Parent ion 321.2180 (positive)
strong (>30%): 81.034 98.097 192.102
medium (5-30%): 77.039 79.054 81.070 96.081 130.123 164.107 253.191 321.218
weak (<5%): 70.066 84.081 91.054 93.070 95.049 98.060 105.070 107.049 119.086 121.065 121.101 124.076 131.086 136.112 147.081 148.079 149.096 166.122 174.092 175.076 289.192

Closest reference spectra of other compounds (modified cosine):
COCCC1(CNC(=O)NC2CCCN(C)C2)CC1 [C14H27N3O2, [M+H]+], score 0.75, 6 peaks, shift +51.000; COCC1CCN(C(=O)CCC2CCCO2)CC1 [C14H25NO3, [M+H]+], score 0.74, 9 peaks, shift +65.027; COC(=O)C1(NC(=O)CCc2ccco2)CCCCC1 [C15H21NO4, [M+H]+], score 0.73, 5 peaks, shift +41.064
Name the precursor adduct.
[M+H]+
Formula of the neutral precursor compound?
C18H28N2O3
Identify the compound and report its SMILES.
O=C(NC1CCC(OC)CC1)N1CCCCCC1c1ccco1
MS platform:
Bruker timsTOF Pro 2
Energy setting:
stepped 20/40/60 eV
Collision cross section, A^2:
176.5
